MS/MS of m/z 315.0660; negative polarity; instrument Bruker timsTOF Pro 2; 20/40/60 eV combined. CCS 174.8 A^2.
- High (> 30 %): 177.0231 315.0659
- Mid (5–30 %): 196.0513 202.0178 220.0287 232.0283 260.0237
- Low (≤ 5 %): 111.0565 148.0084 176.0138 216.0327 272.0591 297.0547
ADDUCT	[M-H]-
NEUTRAL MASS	316.0727
PRECURSOR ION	C15H12ClN4O2-
FRAGMENTS	260.0237 C12H7ClN3O2-, 232.0283 C11H7ClN3O-, 220.0287 C10H7ClN3O-, 202.0178 C10H5ClN3-, 196.0513 C11H6N3O-, 177.0231 C9H6ClN2-, 111.0565 C5H7N2O-
FORMULA	C15H13ClN4O2
GROUPS	amide, benzene ring, pyrazole, aryl chloride, alkyne
SMILES	C#CCNC(=O)CNC(=O)c1c[nH]nc1-c1cccc(Cl)c1
